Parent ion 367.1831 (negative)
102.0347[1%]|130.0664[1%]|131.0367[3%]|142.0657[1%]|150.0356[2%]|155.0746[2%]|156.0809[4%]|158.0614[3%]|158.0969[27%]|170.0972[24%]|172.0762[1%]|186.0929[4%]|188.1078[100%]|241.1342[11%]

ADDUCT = [M-H]-
FORMULA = C22H25FN2O2
FRAGMENTS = 188.1078 C12H14NO-, 170.0972 C12H12N-, 158.0969 C11H12N-
NAME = 2-{1,2-dihydrospiro[indole-3,4'-oxan]-1-yl}-N-[(2-fluorophenyl)methyl]propanamide
SMILES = CC(C(=O)NCc1ccccc1F)N1CC2(CCOCC2)c2ccccc21
INSTRUMENT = Bruker timsTOF Pro 2
COLLISION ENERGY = 40 eV
CCS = 190.3
